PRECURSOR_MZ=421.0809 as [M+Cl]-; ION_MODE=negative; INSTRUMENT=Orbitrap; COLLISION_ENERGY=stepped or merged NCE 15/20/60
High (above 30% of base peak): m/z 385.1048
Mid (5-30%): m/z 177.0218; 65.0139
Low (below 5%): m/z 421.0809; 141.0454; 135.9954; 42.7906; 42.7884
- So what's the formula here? C17H18ClF3N4O
- Any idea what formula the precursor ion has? C17H18Cl2F3N4O-
- Assign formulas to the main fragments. 385.1048 C17H17ClF3N4O-; 141.0454 C9H5N2-; 65.0139 C3HN2-
- Compound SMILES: O=C(NCC1CCN(CC(F)(F)F)C1)c1cc(-c2ccccc2Cl)n[nH]1
